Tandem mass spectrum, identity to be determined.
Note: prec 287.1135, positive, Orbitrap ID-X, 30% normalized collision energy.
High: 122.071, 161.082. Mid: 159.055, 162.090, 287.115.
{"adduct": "[M+H-H2O]+", "precursor_ion": "C14H15N4O3+", "formula": "C14H16N4O4", "groups": "amide, pyrimidine", "smiles": "N(CCNc1ncccn1)C(=O)COc1coc(C)cc1=O"}
